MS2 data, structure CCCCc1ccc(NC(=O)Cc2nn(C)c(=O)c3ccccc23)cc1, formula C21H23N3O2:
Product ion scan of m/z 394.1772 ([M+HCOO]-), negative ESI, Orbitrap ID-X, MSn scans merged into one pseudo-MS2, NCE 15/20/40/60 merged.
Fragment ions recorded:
s (above 30% of base peak):
173.0714 [C10H9N2O-] / 348.1707 [C21H22N3O2-] / 102.0348 [C7H4N-] / 158.0484 [C9H6N2O-]
m (5-30%):
44.9977 / 199.0502 [C11H7N2O2-]
